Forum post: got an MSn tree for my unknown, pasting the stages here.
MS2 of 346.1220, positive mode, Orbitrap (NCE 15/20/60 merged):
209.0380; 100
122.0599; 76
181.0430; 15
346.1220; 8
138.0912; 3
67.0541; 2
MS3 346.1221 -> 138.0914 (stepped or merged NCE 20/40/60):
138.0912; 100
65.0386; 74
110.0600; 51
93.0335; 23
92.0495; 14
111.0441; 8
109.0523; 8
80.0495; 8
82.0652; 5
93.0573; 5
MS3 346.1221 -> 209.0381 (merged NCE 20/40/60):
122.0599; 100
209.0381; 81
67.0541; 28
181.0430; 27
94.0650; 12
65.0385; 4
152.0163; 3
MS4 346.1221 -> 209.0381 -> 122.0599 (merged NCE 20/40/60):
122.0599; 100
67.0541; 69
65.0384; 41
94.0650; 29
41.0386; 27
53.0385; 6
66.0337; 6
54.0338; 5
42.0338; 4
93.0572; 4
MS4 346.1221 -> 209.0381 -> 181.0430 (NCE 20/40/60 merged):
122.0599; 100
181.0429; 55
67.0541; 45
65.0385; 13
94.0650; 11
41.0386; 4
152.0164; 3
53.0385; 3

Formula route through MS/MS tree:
C17H20N3O3S+ -(C9H8N2O2S)-> C8H12NO+
C17H20N3O3S+ -(C8H11NO)-> C9H9N2O2S+ -(C2HNOS)-> C7H8NO+
C17H20N3O3S+ -(C8H11NO)-> C9H9N2O2S+ -(CO)-> C8H9N2OS+
Question: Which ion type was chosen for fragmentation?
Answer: [M+H]+
Question: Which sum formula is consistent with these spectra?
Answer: C17H19N3O3S
Question: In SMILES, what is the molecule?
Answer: CCOc1ccc(NC(=O)CSc2nc(=O)c3c([nH]2)CCC3)cc1
